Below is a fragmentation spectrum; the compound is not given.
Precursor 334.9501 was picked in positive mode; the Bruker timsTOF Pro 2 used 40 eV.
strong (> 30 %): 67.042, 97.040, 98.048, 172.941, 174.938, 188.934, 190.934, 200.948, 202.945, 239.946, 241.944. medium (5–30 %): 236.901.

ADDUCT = [M+H]+
FORMULA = C10H8BrFN2O3S
SMILES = Cc1cc(NS(=O)(=O)c2c(F)cccc2Br)no1
